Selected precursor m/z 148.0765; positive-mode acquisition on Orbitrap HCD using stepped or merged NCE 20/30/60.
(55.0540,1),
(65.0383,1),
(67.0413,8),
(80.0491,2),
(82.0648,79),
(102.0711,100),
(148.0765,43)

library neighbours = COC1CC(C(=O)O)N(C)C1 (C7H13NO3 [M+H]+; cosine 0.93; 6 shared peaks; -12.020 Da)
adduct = [M+H]+
formula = C6H10FNO2
fragments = 102.0711 C5H9FN+; 82.0648 C5H8N+; 67.0413 C4H5N+
groups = carboxylic acid, tertiary amine, pyrrolidine
smiles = CN1CC(F)CC1C(=O)O
